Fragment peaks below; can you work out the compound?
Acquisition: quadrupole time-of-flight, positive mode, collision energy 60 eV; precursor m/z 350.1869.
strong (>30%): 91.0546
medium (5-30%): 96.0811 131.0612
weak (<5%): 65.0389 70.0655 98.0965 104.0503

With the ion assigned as [M+H]+, the free molecule has mass 350.1869 - 1.0073 = 349.1796.
At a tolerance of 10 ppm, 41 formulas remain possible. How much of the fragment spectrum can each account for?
C14H23N9S -0.3 ppm, 100%
C21H23N3O2 +1.7 ppm, 100%
C17H19N9 +9.4 ppm, 100%
Peak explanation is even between C21H23N3O2 and C17H19N9. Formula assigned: C21H23N3O2 (+1.7 ppm, RDBE 12).
Fragment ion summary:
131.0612 C8H7N2+, loss of C13H17NO2
104.0503 C7H6N+, loss of C14H18N2O2
96.0811 C6H10N+, loss of C15H14N2O2
91.0546 C7H7+, loss of C14H17N3O2; benzyl/tropylium
65.0389 C5H5+, loss of C16H19N3O2
It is 2-[4-(benzyloxy)piperidin-1-yl]-N-(2-cyanophenyl)acetamide, C21H23N3O2; SMILES string c1ccc(NC(=O)CN2CCC(OCc3ccccc3)CC2)c(C#N)c1.
